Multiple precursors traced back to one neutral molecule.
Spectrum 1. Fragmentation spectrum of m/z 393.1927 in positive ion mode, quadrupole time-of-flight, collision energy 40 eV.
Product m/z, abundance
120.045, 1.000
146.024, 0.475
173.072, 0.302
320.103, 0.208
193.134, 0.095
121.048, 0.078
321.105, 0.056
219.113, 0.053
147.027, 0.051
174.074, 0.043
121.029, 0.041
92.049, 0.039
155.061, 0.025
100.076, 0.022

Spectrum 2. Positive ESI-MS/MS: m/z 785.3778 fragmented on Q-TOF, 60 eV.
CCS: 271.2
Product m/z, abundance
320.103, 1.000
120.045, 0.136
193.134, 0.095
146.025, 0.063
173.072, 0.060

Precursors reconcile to 392.1854 from 393.1927 as [M+H]+; 392.1853 from 785.3778 as [2M+H]+.
Question: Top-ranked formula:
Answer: C22H24N4O3
Question: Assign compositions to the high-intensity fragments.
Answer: from the [M+H]+ precursor, 320.103 C18H14N3O3+, 193.134 C11H17N2O+, 173.072 C10H9N2O+, 146.024 C8H4NO2+, 120.045 C7H6NO+
Question: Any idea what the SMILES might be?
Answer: CCN(CC)C(=O)c1ccc(NC(=O)Cc2nn(C)c(=O)c3ccccc23)cc1
